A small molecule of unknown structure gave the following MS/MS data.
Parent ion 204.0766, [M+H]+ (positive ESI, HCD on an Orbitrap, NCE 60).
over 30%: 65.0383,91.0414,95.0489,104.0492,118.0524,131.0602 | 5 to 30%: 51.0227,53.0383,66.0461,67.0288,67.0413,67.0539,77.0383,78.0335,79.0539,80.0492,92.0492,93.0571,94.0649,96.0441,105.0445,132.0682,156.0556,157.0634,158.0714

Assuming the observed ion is [M+H]+, M is 204.0766 - 1.0073 = 203.0693 Da.
5 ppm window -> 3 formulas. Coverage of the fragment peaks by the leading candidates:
C10H9N3O2 -0.8 ppm, 100%
C7H13ClF3N +2.3 ppm, 0%
C5H10ClN7 +3.5 ppm, 25%
m/z 157.0634 -> C9H7N3+ (from C10H9N3O2); no match within C5H10ClN7.
With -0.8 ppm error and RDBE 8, C10H9N3O2 fits the fragments better than the alternatives.
Interpretation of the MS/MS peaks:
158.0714 C9H8N3+, loss of formic acid (or H2O + CO) (CH2O2)
157.0634 C9H7N3+, loss of CH3O2
156.0556 C9H6N3+, loss of CH4O2
Portions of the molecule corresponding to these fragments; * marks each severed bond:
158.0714 *c1cc2nccc(C3CC3)n2n1
157.0634 *c1cc2nccc(C3CC3)n2n1
156.0556 *c1cc2nccc(C3CC3)n2n1
Record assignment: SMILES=O=C(O)c1cc2nccc(C3CC3)n2n1; formula=C10H9N3O2
